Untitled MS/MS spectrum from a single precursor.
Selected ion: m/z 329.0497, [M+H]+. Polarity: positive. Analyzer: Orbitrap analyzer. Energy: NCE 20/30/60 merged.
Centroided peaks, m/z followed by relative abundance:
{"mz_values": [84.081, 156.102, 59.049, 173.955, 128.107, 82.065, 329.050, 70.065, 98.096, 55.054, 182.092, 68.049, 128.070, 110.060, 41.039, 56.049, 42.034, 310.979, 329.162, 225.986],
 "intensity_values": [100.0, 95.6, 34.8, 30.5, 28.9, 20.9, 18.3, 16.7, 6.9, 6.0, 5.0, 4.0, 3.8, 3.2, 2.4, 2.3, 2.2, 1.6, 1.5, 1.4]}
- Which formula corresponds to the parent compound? C13H17BrN2O3
- Please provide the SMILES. CCOCC(=O)N1CCC(Oc2ncccc2Br)C1
